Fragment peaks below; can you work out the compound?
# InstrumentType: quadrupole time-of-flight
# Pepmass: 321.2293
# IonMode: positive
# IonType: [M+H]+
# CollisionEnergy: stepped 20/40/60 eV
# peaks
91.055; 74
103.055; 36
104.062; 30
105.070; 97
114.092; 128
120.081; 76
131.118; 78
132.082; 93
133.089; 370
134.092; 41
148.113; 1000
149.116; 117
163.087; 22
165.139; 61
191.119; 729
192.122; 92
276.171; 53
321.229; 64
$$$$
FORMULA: C17H28N4O2
SMILES: CC(C)C(=O)NCCNC(=O)NC(CN(C)C)c1ccccc1
